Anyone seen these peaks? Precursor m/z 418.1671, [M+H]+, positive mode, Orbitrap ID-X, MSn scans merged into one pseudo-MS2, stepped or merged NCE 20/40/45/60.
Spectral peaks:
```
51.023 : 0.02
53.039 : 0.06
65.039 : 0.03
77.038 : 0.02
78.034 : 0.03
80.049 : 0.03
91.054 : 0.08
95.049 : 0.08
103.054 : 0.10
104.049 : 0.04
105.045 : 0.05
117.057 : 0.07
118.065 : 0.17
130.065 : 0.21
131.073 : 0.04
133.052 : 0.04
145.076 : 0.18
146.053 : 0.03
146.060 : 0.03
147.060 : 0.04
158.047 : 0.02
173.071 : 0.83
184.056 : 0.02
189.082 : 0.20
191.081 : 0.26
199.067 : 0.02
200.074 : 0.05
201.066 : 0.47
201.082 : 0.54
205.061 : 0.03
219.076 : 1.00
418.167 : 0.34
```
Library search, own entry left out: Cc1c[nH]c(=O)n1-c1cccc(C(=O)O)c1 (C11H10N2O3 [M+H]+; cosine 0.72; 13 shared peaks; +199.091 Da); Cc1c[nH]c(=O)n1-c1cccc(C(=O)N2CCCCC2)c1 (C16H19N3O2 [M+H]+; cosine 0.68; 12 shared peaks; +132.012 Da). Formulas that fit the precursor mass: C23H20FN5O2 (-0.7 ppm), C20H24ClF4N3 (+0.8 ppm), C24H24N3O2P (-1.9 ppm), C14H23N7O8 (-2.4 ppm), C14H25F6NO6 (+2.9 ppm); 64 CHNOPSFCl formulas within 5 ppm. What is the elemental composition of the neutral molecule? C23H20FN5O2. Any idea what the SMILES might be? Cc1c[nH]c(=O)n1-c1cccc(C(=O)N2CCc3c(ncn3-c3ccc(F)cc3)C2)c1.
